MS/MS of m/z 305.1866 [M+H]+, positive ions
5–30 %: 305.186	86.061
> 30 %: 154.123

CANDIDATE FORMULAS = C17H24N2O3 (+2.1 ppm), C15H21FN6 (-6.1 ppm), C14H28N2O3S (-9.0 ppm); 15 CHNOPSFCl formulas within 10 ppm
FORMULA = C17H24N2O3
SMILES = Cc1ccc(NC(=O)C2COCCN2C2CCCC2)cc1O
INSTRUMENT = Bruker timsTOF Pro 2
COLLISION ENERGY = 20 eV
CCS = 173.6
